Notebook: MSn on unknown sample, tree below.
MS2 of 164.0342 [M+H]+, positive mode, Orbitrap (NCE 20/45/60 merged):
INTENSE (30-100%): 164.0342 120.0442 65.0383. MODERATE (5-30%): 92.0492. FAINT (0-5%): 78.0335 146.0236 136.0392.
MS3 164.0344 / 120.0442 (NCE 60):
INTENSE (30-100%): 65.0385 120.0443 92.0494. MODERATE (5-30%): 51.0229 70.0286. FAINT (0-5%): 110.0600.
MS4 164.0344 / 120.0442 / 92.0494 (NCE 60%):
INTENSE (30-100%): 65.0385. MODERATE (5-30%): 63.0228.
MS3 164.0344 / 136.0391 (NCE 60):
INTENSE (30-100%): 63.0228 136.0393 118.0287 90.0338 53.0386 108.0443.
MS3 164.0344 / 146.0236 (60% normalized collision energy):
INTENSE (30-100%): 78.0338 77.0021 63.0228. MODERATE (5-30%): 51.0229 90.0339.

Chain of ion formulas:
C8H6NO3+, minus CO2 gives C7H6NO+, minus CO gives C6H6N+
C8H6NO3+, minus CO gives C7H6NO2+
C8H6NO3+, minus H2O gives C8H4NO2+
Which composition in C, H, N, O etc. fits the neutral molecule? C8H5NO3. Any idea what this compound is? Furo[3,2-c]pyridine-2-carboxylic acid. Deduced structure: O=C(O)c1cc2cnccc2o1.
